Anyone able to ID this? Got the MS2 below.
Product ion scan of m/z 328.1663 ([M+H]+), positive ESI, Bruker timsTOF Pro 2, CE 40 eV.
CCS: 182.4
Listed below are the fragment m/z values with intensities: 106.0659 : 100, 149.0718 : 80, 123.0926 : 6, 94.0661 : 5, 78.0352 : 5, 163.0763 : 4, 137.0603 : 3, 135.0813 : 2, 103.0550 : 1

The [M+H]+ assignment implies a neutral mass of 328.1663 - 1.0073 = 327.1590 Da.
36 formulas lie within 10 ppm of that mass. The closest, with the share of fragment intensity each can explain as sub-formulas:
C11H21N9OS +0.1 ppm, 100%
C15H22FN3O4 -1.3 ppm, 100%
C18H21N3O3 +2.2 ppm, 100%
C16H26NO4P -2.8 ppm, 100%
Tied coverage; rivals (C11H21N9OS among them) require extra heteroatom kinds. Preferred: C18H21N3O3, +2.2 ppm, RDBE 10.
Fragment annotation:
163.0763 C10H11O2+, loss of C8H11N3O
149.0718 C8H9N2O+, loss of C10H13NO2
137.0603 C8H9O2+, loss of C10H13N3O
123.0926 C7H11N2+, loss of C11H11NO3
106.0659 C7H8N+, loss of C11H14N2O3
94.0661 C6H8N+, loss of C12H14N2O3
78.0352 C5H4N+, loss of C13H18N2O3
Compound: COc1cccc2c1OCC(NC(=O)NCCc1ccccn1)C2; Formula: C18H21N3O3
